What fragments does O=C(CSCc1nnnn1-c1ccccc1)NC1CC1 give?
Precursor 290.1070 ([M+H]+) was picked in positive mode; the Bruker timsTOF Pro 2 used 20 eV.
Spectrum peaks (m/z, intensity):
70.0648 <59> "C4H8N+" | 99.0265 <10> | 116.0529 <6> "C5H10NS+" | 130.0324 <8> "C5H8NOS+" | 131.0607 <69> | 132.0683 <69> | 144.0482 <100> "C6H10NOS+" | 146.0441 <6> | 148.0219 <23> | 159.0569 <8> | 163.0330 <41> | 177.0478 <14> | 205.0430 <6> | 233.0496 <34> "C10H9N4OS+" | 247.0905 <6> | 290.1076 <11> "C13H16N5OS+"
Ion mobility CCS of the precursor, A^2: 167.2
